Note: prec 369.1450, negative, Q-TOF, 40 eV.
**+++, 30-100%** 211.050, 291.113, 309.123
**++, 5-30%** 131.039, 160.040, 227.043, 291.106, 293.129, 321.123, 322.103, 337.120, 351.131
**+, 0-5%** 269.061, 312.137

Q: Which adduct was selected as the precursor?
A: [M-H]-
Q: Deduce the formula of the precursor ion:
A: C20H21N2O5-
Q: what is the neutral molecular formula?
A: C20H22N2O5
Q: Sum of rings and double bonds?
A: 11
Q: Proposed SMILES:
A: COC(=O)C1CC2CCCCC2N1C(=O)c1ccc(-c2ccco2)[nH]c1=O
